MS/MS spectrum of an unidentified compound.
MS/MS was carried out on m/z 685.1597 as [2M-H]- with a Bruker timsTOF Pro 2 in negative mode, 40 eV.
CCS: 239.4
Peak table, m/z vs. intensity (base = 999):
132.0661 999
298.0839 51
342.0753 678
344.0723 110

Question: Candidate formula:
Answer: C15H18ClNO6
Question: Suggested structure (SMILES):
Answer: COCCN(CC(=O)O)C(=O)Cc1cc(Cl)c2c(c1)OCCO2
